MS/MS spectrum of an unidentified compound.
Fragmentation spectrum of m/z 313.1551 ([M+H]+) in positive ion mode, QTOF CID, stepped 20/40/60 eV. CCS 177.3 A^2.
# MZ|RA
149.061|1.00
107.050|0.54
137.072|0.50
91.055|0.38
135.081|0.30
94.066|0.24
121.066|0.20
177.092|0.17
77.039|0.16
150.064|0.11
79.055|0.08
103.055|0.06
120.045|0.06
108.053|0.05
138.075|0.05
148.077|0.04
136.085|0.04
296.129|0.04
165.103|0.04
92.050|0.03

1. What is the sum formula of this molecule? C18H20N2O3
2. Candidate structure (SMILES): CCOc1ccccc1CCC(=O)Nc1cccc(C(N)=O)c1
3. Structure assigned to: 3-[3-(2-ethoxyphenyl)propanamido]benzamide
